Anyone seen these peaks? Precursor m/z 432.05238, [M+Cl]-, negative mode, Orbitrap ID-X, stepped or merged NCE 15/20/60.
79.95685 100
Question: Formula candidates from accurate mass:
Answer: C17H19NO8S (-0.4 ppm), C13H22Cl2N5O3P (-1.9 ppm), C23H15ClF3N (-3.9 ppm); 88 CHNOPSFCl formulas within 5 ppm
Question: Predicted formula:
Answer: C17H19NO8S
Question: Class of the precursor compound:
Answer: Carboxylic acids and derivatives / Amino acids, peptides, and analogues
Question: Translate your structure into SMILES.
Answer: Cc1oc(=O)oc1COC(=O)C1=C(C2CCCO2)SC2C(C(C)O)C(=O)N12
Question: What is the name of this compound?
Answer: Faropenem daloxate
